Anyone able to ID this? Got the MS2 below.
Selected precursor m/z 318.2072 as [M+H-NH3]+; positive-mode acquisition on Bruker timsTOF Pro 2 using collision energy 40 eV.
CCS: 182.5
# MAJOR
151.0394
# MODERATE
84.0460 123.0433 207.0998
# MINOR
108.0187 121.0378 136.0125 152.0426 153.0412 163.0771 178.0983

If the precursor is [M+H-NH3]+, then M = 318.2072 + 16.0193 = 334.2265 Da.
At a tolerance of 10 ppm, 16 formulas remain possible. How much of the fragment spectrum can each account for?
C19H30N2O3 +2.5 ppm, 95%
C14H31ClN6O +5.0 ppm, 93%
C13H31N6O2P +5.6 ppm, 92%
On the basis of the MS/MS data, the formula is C19H30N2O3 (+2.5 ppm; 6 rings and double bonds).
Interpreting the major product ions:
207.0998 C12H15O3+, loss of C7H13N
151.0394 C8H7O3+, loss of C11H21N
123.0433 C7H7O2+, loss of C12H21NO
84.0460 C4H6NO+, loss of C15H22O2
Bond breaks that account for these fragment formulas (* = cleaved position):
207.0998 *C(=O)c1ccc(OCC(C)C)c(OC)c1
151.0394 *Oc1ccc(C(*)=O)cc1OC
123.0433 *Oc1ccc(*)cc1OC
Spectrum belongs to 1-{1-[3-methoxy-4-(2-methylpropoxy)benzoyl]piperidin-3-yl}ethan-1-amine (C19H30N2O3); structure given as COc1cc(C(=O)N2CCCC(C(C)N)C2)ccc1OCC(C)C.
